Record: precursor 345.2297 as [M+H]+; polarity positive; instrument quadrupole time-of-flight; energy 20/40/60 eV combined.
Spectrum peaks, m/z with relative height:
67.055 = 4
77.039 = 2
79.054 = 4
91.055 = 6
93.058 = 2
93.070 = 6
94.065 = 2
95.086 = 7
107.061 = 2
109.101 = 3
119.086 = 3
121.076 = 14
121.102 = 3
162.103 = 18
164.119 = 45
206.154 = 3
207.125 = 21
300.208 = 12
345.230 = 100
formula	C19H28N4O2
smiles	NC(=O)c1cc(N2CCN(C(=O)CCC3CCCCC3)CC2)ccn1
